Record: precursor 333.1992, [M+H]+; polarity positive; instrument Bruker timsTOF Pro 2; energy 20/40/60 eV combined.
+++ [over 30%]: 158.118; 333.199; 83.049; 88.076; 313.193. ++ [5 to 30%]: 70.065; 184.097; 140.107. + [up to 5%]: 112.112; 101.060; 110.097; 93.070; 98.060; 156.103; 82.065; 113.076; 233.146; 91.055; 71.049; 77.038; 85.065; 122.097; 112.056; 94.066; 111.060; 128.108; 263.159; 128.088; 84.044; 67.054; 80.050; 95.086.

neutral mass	332.1911
candidate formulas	C16H26F2N2O3 (+2.3 ppm), C14H28F4N2S (+3.0 ppm), C21H29ClO (+3.7 ppm), C16H29FN2O2S (-4.4 ppm), C9H23F3N8O2 (+7.0 ppm); 29 CHNOPSFCl formulas within 10 ppm
formula	C16H26F2N2O3
precursor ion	C16H27F2N2O3+
fragments	313.193 C16H26FN2O3+, 184.097 C9H14NO3+, 158.118 C8H16NO2+, 140.107 C8H14NO+, 112.112 C7H14N+, 88.076 C4H10NO+, 83.049 C5H7O+, 70.065 C4H8N+
neutral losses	FH (hydrogen fluoride) to 313.193
smiles	CC1CN(C(=O)NCC2CCC(F)(F)CC2)CC2(CCOC2)O1
